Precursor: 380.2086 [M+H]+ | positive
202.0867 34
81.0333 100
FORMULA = C21H25N5O2
FRAGMENTS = 202.0867 C12H12NO2+; 81.0333 C5H5O+
SMILES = Cc1cc(C(=O)NC2CCCN(c3ncccn3)C2)c(C)n1Cc1ccco1
INSTRUMENT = Bruker timsTOF Pro 2
COLLISION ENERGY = 40 eV
CCS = 193.4
